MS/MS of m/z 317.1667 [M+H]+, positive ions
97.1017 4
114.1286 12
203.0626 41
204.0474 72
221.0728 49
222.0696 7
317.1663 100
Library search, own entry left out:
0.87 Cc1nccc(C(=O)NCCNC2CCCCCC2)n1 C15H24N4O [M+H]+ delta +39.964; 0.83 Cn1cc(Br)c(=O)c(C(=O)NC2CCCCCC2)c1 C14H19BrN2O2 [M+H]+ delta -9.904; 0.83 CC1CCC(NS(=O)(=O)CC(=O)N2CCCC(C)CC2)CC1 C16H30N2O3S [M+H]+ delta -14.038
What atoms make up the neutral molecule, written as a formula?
C18H21FN2O2
Can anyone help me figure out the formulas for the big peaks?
221.0728 C11H10FN2O2+, 204.0474 C11H7FNO2+, 203.0626 C11H8FN2O+, 114.1286 C7H16N+, 97.1017 C7H13+
Which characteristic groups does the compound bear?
amide, benzene ring, pyridine, aryl fluoride
Resolved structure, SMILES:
C1(NC(=O)c2c[nH]c3c(C)cc(F)cc3c2=O)CCCC1(C)C
What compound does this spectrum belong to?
N-(2,2-dimethylcyclopentyl)-6-fluoro-8-methyl-4-oxo-1,4-dihydroquinoline-3-carboxamide
MS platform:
Bruker timsTOF Pro 2
Energy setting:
20 eV
CCS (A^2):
178.1
